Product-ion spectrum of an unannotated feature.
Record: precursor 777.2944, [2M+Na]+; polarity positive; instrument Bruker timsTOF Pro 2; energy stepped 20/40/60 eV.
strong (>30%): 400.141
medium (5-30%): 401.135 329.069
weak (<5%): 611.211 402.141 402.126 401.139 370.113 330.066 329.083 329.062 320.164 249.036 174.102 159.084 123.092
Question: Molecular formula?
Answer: C17H23N5O3S
Question: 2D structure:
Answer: Cn1ccnc1CN(C1CC1)S(=O)(=O)c1c[nH]c(C(=O)N2CCCC2)c1
